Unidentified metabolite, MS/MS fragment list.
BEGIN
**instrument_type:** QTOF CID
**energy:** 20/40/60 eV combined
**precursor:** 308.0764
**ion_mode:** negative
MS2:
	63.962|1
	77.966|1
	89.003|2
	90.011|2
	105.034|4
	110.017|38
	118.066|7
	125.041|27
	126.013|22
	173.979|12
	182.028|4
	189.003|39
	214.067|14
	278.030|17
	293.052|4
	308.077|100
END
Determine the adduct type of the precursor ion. [M-H]-
Monoisotopic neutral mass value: 309.0835
Any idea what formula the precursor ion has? C15H15FNO3S-
For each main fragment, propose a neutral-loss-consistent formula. 278.030 C13H9FNO3S-, 189.003 C7H6FO3S-, 173.979 C6H3FO3S-, 125.041 C7H6FO-, 110.017 C6H3FO-
Give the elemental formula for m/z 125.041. C7H6FO-
What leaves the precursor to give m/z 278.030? C2H6
Elemental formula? C15H16FNO3S
Sum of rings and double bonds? 8
What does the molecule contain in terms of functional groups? methoxy, sulfonamide, benzene ring, aryl fluoride
Annotated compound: 4-fluoro-3-methoxy-N-(1-phenylethyl)benzene-1-sulfonamide
Structure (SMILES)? COc1cc(S(=O)(=O)NC(C)c2ccccc2)ccc1F
